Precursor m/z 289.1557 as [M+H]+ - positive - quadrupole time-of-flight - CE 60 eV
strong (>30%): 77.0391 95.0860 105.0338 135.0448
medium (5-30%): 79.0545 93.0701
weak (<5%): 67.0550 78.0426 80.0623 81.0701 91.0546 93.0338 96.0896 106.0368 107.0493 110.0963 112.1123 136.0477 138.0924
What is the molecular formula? C16H20N2O3. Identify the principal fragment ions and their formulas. 135.0448 C8H7O2+, 105.0338 C7H5O+, 77.0391 C6H5+. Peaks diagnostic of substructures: 91.0546 = benzyl/tropylium; 77.0391 = phenyl. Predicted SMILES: O=C(NCc1cccc2c1OCO2)N1CC2CCCC2C1.
